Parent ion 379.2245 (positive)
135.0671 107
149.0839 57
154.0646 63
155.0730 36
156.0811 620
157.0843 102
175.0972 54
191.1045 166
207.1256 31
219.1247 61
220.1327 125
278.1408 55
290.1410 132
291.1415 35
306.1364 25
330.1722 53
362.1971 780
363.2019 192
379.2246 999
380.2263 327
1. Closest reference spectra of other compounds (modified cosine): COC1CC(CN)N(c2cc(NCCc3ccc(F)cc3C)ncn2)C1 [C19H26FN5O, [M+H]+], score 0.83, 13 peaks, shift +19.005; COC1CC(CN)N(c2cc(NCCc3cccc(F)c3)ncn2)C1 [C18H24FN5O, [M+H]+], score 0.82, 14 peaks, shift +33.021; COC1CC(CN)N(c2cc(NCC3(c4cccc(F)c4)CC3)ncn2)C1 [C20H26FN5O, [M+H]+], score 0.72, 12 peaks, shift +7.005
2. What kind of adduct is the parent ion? [M+H]+
3. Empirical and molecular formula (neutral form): C21H26N6O
4. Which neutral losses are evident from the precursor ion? H3N (ammonia) to 362.1971
5. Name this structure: 6-[(2S,4S)-2-(aminomethyl)-4-methoxypyrrolidin-1-yl]-N-[2-(quinolin-6-yl)ethyl]pyrimidin-4-amine
6. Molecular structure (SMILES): COC1CC(CN)N(c2cc(NCCc3ccc4ncccc4c3)ncn2)C1
7. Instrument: Bruker timsTOF Pro 2
8. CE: 20/40/60 eV combined
9. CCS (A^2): 181.8
